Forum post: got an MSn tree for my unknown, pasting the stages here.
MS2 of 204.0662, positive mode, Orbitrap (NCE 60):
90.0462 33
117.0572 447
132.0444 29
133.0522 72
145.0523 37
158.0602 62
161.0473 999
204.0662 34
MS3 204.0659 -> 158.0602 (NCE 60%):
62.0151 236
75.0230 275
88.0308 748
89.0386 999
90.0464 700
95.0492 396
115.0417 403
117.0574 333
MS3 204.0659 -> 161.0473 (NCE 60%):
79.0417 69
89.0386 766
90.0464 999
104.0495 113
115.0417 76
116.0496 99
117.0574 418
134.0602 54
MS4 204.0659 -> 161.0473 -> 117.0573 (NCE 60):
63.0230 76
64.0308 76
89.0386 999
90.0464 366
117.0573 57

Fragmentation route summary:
C11H10NO3+ -(CH2O2)-> C10H8NO+
C11H10NO3+ -(C2H3O)-> C9H7NO2+ -(CO2)-> C8H7N+
Adduct	[M+H]+
Formula	C11H9NO3
Class	Quinolines and derivatives / Quinoline carboxylic acids
Smiles	COc1ccc2nccc(C(=O)O)c2c1
Name	Quininic acid
Reported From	Abutilon theophrasti
